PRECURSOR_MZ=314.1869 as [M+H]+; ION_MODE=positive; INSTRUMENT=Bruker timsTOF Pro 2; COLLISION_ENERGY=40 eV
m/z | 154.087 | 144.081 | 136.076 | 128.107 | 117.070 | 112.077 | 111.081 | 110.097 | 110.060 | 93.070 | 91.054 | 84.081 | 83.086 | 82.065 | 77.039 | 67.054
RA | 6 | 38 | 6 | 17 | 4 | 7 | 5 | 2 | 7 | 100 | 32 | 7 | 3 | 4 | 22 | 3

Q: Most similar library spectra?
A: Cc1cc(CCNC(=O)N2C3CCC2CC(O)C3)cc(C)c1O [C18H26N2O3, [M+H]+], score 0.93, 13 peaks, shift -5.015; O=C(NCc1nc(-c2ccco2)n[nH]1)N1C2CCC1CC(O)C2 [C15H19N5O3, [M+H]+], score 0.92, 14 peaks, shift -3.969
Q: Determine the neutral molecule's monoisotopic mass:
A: 313.1790
Q: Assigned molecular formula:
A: C18H23N3O2
Q: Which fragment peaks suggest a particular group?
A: 91.054 = benzyl/tropylium, 84.081 = tetrahydropyridinium (piperidine type), 77.039 = phenyl
Q: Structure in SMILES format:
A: [nH]1ccc2cc(CCNC(=O)N3C4CCC3CC(O)C4)ccc12
